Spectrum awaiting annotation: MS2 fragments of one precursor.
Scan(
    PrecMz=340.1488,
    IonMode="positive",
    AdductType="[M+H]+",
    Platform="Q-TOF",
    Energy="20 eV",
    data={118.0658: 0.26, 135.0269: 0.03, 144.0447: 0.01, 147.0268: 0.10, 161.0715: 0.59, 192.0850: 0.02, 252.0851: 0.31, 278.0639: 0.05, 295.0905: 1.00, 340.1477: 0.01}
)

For [M+H]+ the neutral molecule weighs 340.1488 - 1.0073 = 339.1415.
Taking C19H21N3OS from the 52 candidates at 10 ppm (+2.9 ppm error, RDBE 11).
Can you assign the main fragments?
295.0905 C17H15N2OS+, loss of dimethylamine or ethylamine (C2H7N)
278.0639 C17H12NOS+, loss of C2H10N2
252.0851 C16H14NS+, loss of C3H8N2O
161.0715 C9H9N2O+, loss of C10H13NS
147.0268 C9H7S+, loss of C10H15N3O
118.0658 C8H8N+, loss of C11H14N2OS
Matched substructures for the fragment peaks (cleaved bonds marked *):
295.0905 *Cc1ccc(C(N)=O)cc1NCc1csc2ccccc12
278.0639 *Cc1ccc(C(*)=O)cc1NCc1csc2ccccc12
252.0851 *Cc1ccc(*)cc1NCc1csc2ccccc12
147.0268 *Cc1csc2ccccc12
Hence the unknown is CN(C)Cc1ccc(C(N)=O)cc1NCc1csc2ccccc12, corresponding to C19H21N3OS.
